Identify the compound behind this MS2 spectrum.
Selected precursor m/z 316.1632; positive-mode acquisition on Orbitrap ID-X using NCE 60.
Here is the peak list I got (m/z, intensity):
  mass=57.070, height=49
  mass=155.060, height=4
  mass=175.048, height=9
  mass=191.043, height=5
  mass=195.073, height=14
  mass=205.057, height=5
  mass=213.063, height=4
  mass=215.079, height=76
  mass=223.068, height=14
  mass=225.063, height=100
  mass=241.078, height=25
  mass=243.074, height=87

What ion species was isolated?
[M+H]+
Give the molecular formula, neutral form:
C15H20F3N3O
Give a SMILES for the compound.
FC(F)(F)c1cccc(N2CCC(C(=O)NC(C)(C)C)C2)n1
